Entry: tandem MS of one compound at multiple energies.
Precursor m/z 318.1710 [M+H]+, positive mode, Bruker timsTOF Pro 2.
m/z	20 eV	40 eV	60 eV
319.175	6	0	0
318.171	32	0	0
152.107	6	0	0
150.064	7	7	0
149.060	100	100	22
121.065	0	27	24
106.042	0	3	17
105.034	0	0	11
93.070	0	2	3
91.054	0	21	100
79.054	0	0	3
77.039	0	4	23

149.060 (C9H9O2+) is most intense at low collision energy but is overtaken by 91.054 (C7H7+) at high collision energy.
Q: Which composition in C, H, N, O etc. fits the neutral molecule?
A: C18H23NO4
Q: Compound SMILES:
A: COc1cc(C(=O)N2CCC(C(=O)O)C3CCCC32)ccc1C
Q: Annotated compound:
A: 1-(3-methoxy-4-methylbenzoyl)-octahydro-1H-cyclopenta[b]pyridine-4-carboxylic acid
